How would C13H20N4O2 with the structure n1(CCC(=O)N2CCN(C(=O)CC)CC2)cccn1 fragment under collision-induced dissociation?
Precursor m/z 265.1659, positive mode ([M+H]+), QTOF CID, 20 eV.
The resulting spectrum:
MZ,relative abundance (%)
123.056,100
141.103,60
143.118,4
197.129,52
265.166,16
